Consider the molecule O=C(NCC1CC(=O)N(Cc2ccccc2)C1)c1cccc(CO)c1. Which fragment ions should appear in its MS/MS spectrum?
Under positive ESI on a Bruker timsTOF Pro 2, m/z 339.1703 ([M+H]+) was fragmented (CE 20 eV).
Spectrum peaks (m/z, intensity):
+++ [30-100%]	321.1605 [C20H21N2O2+]; 135.0447 [C8H7O2+]
++ [5-30%]	91.0546 [C7H7+]; 339.1701 [C20H23N2O3+]; 195.0809; 238.1234; 209.0968; 207.0812
